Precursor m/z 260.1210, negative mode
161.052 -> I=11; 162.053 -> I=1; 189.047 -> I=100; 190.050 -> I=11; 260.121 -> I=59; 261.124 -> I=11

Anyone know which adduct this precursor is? [M-H]-. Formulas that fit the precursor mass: C16H20ClN (-0.6 ppm), C14H16FN3O (+2.1 ppm), C11H17F2N3O2 (-2.3 ppm), C7H13F2N9 (+8.0 ppm); 12 CHNOPSFCl formulas within 10 ppm. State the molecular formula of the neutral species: C14H16FN3O. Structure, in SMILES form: O=C(CCc1nc2c(F)cccc2[nH]1)N1CCCC1. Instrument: Bruker timsTOF Pro 2. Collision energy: 20 eV. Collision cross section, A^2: 157.2.
